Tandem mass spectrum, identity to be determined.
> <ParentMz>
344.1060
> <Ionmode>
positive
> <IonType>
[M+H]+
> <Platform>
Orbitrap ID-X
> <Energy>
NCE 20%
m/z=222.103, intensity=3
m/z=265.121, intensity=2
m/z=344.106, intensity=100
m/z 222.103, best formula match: C14H12N3+
Loss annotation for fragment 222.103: C3H6O3S
So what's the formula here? C17H17N3O3S
In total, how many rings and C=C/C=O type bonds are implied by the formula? 11
Which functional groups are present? amide, sulfone, benzene ring, imidazole
Output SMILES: CS(=O)(=O)CC(=O)NCc1ccc(-n2cnc3ccccc32)cc1
